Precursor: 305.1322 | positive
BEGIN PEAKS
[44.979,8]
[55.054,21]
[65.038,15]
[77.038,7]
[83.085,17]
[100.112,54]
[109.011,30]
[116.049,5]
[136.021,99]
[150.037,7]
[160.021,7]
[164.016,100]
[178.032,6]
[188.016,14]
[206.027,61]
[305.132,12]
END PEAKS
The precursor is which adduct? [M+H]+. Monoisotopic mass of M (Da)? 304.1245. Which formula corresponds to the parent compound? C16H20N2O2S. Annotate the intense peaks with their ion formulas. 206.027 C10H8NO2S+; 164.016 C8H6NOS+; 136.021 C7H6NS+; 109.011 C6H5S+; 100.112 C6H14N+. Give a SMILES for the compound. O=C(CC1Sc2ccccc2NC1=O)NC1CCCCC1. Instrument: Orbitrap ID-X, MSn scans merged into one pseudo-MS2. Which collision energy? stepped or merged NCE 20/30/40/60.
